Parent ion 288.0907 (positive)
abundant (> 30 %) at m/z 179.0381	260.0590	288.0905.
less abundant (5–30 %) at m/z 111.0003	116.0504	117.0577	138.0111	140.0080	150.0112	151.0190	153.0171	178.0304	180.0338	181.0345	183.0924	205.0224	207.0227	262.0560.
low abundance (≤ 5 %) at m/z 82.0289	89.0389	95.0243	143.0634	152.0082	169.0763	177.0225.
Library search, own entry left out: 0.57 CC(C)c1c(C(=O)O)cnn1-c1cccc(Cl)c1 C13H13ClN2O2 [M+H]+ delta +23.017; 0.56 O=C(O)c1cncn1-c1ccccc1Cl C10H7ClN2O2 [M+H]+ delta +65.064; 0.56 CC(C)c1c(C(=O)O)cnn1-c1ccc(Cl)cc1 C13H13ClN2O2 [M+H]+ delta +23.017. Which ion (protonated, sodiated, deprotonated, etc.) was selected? [M+H]+. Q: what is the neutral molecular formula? C15H14ClN3O. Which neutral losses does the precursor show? C2H4 (ethylene) to 260.0590. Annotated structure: C1CC12CN(C(=O)c1cncn1-c1ccccc1Cl)C2. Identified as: 5-[1-(2-chlorophenyl)-1H-imidazole-5-carbonyl]-5-azaspiro[2.3]hexane. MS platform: Bruker timsTOF Pro 2. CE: stepped 20/40/60 eV. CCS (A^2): 164.4.
